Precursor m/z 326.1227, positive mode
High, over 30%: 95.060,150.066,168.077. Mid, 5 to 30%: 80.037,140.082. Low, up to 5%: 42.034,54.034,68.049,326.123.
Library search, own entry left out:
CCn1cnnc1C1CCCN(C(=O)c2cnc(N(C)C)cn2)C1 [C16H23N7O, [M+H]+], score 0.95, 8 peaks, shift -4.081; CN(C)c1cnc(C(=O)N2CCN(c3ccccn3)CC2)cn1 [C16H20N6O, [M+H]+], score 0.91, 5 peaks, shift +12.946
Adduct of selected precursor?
[M+H]+
Neutral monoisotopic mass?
325.1150
Predicted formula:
C14H14F3N5O
Enter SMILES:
CN(C)c1cnc(C(=O)N(CC(F)(F)F)c2ccccn2)cn1
Instrument:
Orbitrap ID-X
Which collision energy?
NCE 15/20/60 merged
